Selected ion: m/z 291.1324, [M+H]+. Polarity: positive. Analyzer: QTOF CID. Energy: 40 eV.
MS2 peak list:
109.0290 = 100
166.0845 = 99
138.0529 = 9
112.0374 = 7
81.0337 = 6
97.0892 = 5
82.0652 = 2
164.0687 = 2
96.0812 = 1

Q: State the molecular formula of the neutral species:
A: C13H17F3N2O2
Q: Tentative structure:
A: Cc1cc(C(=O)NC2CCC(C(F)(F)F)N(C)C2)co1
